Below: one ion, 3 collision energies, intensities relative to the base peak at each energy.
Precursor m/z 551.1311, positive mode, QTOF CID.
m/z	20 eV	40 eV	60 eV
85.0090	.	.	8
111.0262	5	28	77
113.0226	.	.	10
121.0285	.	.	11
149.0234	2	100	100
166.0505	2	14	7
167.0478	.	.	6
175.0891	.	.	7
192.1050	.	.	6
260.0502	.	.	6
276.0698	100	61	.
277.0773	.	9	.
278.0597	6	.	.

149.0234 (C8H5O3+) becomes the base peak at high energy, while 276.0698 (C14H14NO3S+) holds that role at low energy.
Ion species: [2M+H]+
MS2 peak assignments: 276.0698 C14H14NO3S+, 166.0505 C8H8NO3+, 149.0234 C8H5O3+, 121.0285 C7H5O2+, 111.0262 C6H7S+
Elemental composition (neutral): C14H13NO3S
Molecule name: 3-{[2-(thiophen-3-yl)ethyl]carbamoyl}benzoic acid
Assigned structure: O=C(O)c1cccc(C(=O)NCCc2ccsc2)c1
